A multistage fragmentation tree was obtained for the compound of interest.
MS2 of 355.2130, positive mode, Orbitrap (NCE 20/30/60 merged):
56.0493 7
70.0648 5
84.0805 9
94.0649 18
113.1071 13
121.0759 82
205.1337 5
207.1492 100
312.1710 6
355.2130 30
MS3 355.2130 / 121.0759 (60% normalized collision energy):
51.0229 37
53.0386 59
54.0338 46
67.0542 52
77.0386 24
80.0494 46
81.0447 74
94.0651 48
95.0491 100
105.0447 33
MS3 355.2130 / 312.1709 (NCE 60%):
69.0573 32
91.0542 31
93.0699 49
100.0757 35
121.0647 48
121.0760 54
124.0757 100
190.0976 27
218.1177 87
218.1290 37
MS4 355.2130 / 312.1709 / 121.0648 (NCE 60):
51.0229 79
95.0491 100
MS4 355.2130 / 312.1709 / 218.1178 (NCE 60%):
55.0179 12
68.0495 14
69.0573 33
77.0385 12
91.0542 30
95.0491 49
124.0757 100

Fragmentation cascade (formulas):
C20H27N4O2+, minus C13H18N2O2 gives C7H9N2+
C20H27N4O2+, minus C2H5N gives C18H22N3O2+, minus C10H13N3O gives C8H9O+
C20H27N4O2+, minus C2H5N gives C18H22N3O2+, minus C5H6N2 gives C13H16NO2+
Q: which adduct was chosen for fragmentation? [M+H]+
Predicted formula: C20H26N4O2
What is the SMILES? C1CN(C(=O)C2CCc3[nH]ncc3C2)CCN1CCOc1ccccc1
